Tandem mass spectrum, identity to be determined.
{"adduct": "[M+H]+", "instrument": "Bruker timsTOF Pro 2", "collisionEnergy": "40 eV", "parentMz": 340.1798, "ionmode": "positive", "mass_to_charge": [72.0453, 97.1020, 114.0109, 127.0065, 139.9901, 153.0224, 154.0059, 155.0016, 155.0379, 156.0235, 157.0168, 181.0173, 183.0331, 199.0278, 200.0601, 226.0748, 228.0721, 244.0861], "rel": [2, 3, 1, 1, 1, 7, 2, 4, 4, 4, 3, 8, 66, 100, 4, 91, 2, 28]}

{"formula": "C17H26ClN3O2", "smiles": "CN(C)C(=O)c1cnc(NCCOC2CCCCCC2)c(Cl)c1"}
